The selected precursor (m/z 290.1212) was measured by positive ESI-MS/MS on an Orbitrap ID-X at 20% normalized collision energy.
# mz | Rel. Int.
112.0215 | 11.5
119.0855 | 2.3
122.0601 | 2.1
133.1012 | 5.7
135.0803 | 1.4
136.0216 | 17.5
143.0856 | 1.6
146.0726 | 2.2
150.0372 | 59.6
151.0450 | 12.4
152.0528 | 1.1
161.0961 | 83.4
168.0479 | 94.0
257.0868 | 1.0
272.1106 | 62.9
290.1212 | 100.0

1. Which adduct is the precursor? [M+H]+
2. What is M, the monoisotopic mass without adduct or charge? 289.1136
3. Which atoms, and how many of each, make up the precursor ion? C16H20NO2S+
4. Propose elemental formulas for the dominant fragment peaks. 272.1106 C16H18NOS+, 168.0479 C8H10NOS+, 161.0961 C11H13O+
5. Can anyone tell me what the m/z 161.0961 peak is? C11H13O+
6. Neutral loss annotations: H2O (water) to 272.1106
7. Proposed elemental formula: C16H19NO2S
8. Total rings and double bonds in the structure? 8
9. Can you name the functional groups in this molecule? alcohol; thioether; benzene ring; pyridine
10. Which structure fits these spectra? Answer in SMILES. Cc1cccc(C)c1OCC(O)CSc1ccccn1
